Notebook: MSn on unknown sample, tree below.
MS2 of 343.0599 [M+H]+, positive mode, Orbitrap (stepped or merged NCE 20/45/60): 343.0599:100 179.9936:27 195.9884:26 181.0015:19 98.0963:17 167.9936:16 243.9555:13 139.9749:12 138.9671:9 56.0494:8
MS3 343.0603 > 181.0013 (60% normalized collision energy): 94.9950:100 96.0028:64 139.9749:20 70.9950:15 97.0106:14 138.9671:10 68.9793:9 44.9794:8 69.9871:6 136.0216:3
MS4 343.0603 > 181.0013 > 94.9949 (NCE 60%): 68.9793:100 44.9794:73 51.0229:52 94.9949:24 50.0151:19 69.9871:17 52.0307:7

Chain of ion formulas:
C14H19N2O2S3+ -(C6H12NO2S)-> C8H7NS2+
FORMULA	C14H18N2O2S3
SMILES	N1(S(=O)(=O)c2ccc(-c3csc(C)n3)s2)CCC(C)CC1
